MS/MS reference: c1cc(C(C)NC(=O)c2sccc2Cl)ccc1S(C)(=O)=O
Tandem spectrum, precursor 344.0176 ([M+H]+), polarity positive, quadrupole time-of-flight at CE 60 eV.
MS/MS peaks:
• mz=72.9841 | intensity=5
• mz=77.0387 | intensity=55
• mz=81.9874 | intensity=4
• mz=91.0545 | intensity=40
• mz=93.0702 | intensity=24
• mz=103.0546 | intensity=51
• mz=116.9565 | intensity=9
• mz=118.9722 | intensity=3
• mz=121.0651 | intensity=50
• mz=128.9733 | intensity=3
• mz=144.9514 | intensity=100
• mz=161.9776 | intensity=3
